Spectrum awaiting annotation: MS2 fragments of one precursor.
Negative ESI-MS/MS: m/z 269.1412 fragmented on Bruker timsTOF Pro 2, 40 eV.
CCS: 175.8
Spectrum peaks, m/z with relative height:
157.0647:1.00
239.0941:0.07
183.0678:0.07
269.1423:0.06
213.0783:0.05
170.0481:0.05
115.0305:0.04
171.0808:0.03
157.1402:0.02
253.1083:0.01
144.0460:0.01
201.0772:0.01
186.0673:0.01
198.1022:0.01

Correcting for [M-H]-, the parent compound comes out at 269.1412 + 1.0073 = 270.1485 Da.
Of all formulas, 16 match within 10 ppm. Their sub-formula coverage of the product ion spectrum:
C15H18N4O +1.5 ppm, 99%
C7H22N6O3S +3.9 ppm, 96%
C10H18F4N4 +6.4 ppm, 90%
C8H15FN10 +7.2 ppm, 95%
The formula C15H18N4O best accounts for the observed fragments, at +1.5 ppm and RDBE 9.
Can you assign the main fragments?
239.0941 C13H11N4O-, loss of C2H6
213.0783 C11H9N4O-, loss of C4H8
183.0678 C10H7N4-, loss of C5H10O
170.0481 C10H6N2O-, loss of C5H11N2
157.0647 C11H9O-, loss of C4H8N4
Bond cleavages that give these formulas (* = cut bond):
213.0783 *C(*)NC(=O)c1ccc(-c2nnc(C)[nH]2)cc1
The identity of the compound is Cc1nnc(-c2ccc(C(=O)NC3CC3(C)C)cc2)[nH]1, formula C15H18N4O.
